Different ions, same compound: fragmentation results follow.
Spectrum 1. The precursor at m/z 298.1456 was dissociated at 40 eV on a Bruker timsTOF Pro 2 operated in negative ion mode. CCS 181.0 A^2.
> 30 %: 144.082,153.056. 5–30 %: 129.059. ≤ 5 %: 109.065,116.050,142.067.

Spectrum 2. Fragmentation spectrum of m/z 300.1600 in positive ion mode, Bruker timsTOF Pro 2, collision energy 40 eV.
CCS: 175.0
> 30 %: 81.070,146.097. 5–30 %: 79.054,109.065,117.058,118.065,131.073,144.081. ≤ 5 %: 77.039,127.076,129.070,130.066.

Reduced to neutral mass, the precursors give 299.1529 from 298.1456 as [M-H]-, 299.1527 from 300.1600 as [M+H]+.
- Formula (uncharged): C18H21NO3
- Fragment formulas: from the [M+H]+ precursor, 146.097 C10H12N+; 118.065 C8H8N+; 109.065 C7H9O+; 81.070 C6H9+; 79.054 C6H7+
- Annotation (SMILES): c12ccccc1N(C(=O)C1CCC(C(=O)O)CC1)CC21CC1
